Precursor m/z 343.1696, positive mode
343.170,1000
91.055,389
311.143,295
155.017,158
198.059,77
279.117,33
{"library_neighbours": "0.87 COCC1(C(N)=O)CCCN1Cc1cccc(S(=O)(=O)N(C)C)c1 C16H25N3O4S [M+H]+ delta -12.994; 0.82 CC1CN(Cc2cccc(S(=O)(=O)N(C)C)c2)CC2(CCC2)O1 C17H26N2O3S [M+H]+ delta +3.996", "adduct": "[M+H]+", "formula": "C16H26N2O4S", "precursor_ion": "C16H27N2O4S+", "fragments": "311.143 C15H23N2O3S+; 279.117 C14H19N2O2S+; 198.059 C9H12NO2S+; 155.017 C7H7O2S+; 91.055 C7H7+", "neutral_losses": "CH4O (methanol) to 311.143", "diagnostic_ions": "91.055 = benzyl/tropylium", "rdbe": "5", "smiles": "c1(CN2CC(OC)CC2COC)cccc(S(=O)(=O)N(C)C)c1", "name": "3-{[(2S,4R)-4-methoxy-2-(methoxymethyl)pyrrolidin-1-yl]methyl}-N,N-dimethylbenzene-1-sulfonamide", "instrument": "Bruker timsTOF Pro 2", "collision_energy": "20/40/60 eV combined", "ccs": "179.6"}
